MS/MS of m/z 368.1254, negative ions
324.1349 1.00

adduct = [M-H]-
neutral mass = 369.1325
formula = C19H19N3O5
neutral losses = CO2 (carbon dioxide) to 324.1349
rdbe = 12
smiles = Cc1c(C(=O)Nc2ccc3oc(C(=O)O)cc3c2)cnn1C1CCOCC1
instrument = Bruker timsTOF Pro 2
collision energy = 20 eV
ccs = 206.2
